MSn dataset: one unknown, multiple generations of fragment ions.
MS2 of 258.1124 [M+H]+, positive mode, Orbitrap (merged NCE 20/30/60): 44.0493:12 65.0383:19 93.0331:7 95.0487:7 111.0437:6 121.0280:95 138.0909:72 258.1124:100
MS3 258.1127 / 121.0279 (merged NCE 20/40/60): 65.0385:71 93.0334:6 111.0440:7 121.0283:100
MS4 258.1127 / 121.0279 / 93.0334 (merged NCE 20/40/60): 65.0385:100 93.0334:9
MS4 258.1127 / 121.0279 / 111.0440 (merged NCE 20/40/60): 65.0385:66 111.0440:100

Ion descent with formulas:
C15H16NO3+, minus C8H11NO gives C7H5O2+, minus CO gives C6H5O+
Formula: C15H15NO3
Smiles: O=C(c1ccccc1O)N1CCC(c2ccco2)C1
